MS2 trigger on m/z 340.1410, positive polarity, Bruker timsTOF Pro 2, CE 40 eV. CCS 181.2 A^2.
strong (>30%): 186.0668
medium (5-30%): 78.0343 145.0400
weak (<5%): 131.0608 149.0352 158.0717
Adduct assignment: [M+H]+. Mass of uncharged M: 339.1331. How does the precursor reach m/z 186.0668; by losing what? C7H10N2O2. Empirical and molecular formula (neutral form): C17H17N5O3. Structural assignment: n1(-c2ccccn2)ncc(C(=O)Nc2cc(C)[nH]c2C(=O)OC)c1C.
